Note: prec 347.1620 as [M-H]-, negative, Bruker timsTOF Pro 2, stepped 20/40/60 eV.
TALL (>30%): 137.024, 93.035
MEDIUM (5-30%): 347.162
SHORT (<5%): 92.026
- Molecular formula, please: C18H24N2O5
- Proposed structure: CCC(=O)N1CCCC(C(=O)NCCOc2ccc(C(=O)O)cc2)C1
